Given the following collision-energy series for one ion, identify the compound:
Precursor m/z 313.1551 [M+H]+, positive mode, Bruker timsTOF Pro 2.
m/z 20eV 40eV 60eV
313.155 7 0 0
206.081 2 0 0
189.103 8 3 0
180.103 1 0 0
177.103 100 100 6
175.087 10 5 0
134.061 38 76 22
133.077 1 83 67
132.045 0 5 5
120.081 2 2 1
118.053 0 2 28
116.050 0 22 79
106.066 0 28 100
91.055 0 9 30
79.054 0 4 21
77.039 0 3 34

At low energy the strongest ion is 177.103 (C10H13N2O+), but at high energy 106.066 (C7H8N+) outgrows it.
What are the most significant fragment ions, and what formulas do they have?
177.103 C10H13N2O+; 175.087 C10H11N2O+; 134.061 C8H8NO+; 133.077 C8H9N2+; 118.053 C7H6N2+; 116.050 C8H6N+; 106.066 C7H8N+; 91.055 C7H7+
Suggest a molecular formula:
C18H20N2O3
Give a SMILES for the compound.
CNc1ccccc1C(=O)N1CCOc2cc(OC)ccc2C1
What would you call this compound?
2-(8-methoxy-2,3,4,5-tetrahydro-1,4-benzoxazepine-4-carbonyl)-N-methylaniline
